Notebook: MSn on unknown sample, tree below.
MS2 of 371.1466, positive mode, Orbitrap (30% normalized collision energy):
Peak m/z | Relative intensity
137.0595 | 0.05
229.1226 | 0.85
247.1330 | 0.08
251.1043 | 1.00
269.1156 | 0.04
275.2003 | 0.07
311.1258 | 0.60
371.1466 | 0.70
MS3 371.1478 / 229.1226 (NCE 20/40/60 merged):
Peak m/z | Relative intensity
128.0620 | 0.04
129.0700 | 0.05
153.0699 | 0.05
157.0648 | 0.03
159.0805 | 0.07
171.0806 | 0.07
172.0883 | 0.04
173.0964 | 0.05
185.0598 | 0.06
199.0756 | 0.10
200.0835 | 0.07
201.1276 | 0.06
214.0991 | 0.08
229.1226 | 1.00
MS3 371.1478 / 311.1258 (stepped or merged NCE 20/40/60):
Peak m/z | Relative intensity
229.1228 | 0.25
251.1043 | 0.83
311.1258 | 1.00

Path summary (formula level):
C19H24NaO6+, minus C4H7NaO4 gives C15H17O2+
C19H24NaO6+, minus C2H4O2 gives C17H20NaO4+
adduct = [M+Na]+
formula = C19H24O6
class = Prenol lipids / Sesquiterpenoids
smiles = CC(=O)OC1CCC(C)C2(C)C(OC(C)=O)c3c(C)coc3C(=O)C12
